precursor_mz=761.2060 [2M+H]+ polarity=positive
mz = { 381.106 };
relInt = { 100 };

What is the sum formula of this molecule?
C18H15F3N2O4
Which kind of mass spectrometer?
Bruker timsTOF Pro 2
Which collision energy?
20 eV
Collision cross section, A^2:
264.8
